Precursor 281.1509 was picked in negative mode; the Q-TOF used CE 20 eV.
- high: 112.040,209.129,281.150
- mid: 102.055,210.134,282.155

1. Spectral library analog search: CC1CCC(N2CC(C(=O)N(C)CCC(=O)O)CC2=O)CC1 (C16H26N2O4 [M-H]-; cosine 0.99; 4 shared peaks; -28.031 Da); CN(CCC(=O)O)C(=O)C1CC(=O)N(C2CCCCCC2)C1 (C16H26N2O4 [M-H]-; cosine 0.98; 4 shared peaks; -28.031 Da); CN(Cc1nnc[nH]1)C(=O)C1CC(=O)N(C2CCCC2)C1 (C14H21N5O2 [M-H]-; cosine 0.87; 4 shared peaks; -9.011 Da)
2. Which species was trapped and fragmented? [M-H]-
3. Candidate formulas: C14H22N2O4 (+0.8 ppm), C11H23FN2O5 (-3.3 ppm), C15H18N6 (-4.0 ppm), C8H23N6O3P (+4.4 ppm), C12H21F3N2O2 (+9.4 ppm); 17 CHNOPSFCl formulas within 10 ppm
4. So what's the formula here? C14H22N2O4
5. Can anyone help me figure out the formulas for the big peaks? 209.129 C11H17N2O2-, 112.040 C5H6NO2-, 102.055 C4H8NO2-
6. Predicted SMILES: CN(CCC(=O)O)C(=O)C1CC(=O)N(C2CCCC2)C1
